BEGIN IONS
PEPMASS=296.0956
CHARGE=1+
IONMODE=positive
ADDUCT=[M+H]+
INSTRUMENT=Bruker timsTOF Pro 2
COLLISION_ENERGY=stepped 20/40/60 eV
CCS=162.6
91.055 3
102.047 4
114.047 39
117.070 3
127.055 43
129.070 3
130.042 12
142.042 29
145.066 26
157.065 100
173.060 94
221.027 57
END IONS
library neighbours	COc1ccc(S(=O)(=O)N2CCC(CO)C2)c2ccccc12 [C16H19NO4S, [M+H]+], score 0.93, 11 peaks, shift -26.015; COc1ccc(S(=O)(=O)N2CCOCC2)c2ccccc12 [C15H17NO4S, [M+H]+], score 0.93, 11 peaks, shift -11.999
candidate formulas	C14H17NO4S (+1.7 ppm), C10H16F2N3O3P (-4.8 ppm), C8H18N5O3PS (+5.2 ppm), C15H18FNS2 (+6.3 ppm), C12H20ClFNO2P (-7.1 ppm); 38 CHNOPSFCl formulas within 10 ppm
formula	C14H17NO4S
smiles	COc1ccc(S(=O)(=O)NCC(C)O)c2ccccc12
